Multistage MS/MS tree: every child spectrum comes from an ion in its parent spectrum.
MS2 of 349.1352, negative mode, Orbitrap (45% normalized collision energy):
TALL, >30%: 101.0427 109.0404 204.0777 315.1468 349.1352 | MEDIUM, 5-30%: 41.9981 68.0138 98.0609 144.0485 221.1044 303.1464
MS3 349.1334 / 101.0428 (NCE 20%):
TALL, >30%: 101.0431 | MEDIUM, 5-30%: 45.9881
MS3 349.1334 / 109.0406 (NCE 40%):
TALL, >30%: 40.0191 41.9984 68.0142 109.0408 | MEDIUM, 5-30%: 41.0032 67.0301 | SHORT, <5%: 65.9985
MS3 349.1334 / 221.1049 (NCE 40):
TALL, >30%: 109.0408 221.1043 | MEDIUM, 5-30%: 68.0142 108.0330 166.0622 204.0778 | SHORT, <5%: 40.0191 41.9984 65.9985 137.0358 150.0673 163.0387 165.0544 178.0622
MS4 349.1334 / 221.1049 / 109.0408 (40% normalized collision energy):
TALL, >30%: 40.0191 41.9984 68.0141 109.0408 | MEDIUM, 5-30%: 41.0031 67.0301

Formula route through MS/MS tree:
C16H21N4O3S-, minus C11H12N4O3 gives C5H9S-
C16H21N4O3S-, minus C11H16N2O2S gives C5H5N2O-
C16H21N4O3S-, minus C6H8OS gives C10H13N4O2-, minus C5H8N2O gives C5H5N2O-
{"adduct": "[M-H]-", "formula": "C16H22N4O3S", "smiles": "Cc1nc(C(=O)N2CCC(NC(=O)C3CCCSC3)C2)cc(=O)[nH]1"}
